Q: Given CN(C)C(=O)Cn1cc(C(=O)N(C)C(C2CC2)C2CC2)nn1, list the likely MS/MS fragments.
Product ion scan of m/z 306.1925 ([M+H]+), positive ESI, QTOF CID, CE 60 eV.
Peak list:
65.039:33[C5H5+] 67.055:100[C5H7+] 70.066:3[C4H8N+] 72.045:3[C3H6NO+] 77.039:84[C6H5+] 79.055:44[C6H7+] 82.029:6 82.066:2[C5H8N+] 86.061:6[C4H8NO+] 91.055:48[C7H7+] 93.071:40[C7H9+] 94.065:3[C6H8N+] 95.087:16[C7H11+] 106.065:2[C7H8N+] 112.064:5 120.085:2 132.081:5[C9H10N+] 146.096:3 148.075:2
CCS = 173.9
